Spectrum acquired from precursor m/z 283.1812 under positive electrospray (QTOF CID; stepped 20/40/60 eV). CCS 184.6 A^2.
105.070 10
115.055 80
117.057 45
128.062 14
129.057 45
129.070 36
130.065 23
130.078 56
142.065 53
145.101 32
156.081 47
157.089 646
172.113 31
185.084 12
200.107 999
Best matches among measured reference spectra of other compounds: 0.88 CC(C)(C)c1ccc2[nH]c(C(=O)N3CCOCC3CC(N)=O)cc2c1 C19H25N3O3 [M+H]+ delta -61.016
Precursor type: [M+H-H2O]+
Predicted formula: C18H24N2O2
Structure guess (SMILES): CC(O)C1(NC(=O)c2cc3cc(C(C)(C)C)ccc3[nH]2)CC1
